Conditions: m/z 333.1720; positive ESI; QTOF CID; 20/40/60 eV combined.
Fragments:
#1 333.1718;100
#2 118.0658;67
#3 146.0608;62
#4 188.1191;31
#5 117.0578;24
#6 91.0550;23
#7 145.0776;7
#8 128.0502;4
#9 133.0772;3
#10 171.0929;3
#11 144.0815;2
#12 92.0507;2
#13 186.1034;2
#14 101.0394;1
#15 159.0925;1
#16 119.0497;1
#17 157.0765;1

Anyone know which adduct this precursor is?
[M+H]+
Neutral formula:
C20H20N4O
Title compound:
2-{4-[(1R,2R)-2-(pyridin-3-yl)cyclopropanecarbonyl]piperazin-1-yl}benzonitrile
Resolved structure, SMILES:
C(#N)c1ccccc1N1CCN(C(=O)C2CC2c2cccnc2)CC1
